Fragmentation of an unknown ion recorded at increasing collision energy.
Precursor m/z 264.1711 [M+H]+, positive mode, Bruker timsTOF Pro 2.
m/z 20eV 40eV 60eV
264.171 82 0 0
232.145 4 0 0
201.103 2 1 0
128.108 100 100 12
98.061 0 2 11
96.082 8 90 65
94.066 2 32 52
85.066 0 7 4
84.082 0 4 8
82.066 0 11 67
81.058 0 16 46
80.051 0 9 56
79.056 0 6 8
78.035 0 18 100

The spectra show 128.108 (C7H14NO+) as the strongest signal at low energy, with 78.035 (C5H4N+) taking its place at high energy.
Determine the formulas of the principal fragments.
128.108 C7H14NO+, 98.061 C5H8NO+, 96.082 C6H10N+, 94.066 C6H8N+, 82.066 C5H8N+, 81.058 C5H7N+, 80.051 C5H6N+, 78.035 C5H4N+
Molecular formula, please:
C14H21N3O2
Compound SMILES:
COC1CC(CN(C)C(=O)c2ccccn2)N(C)C1
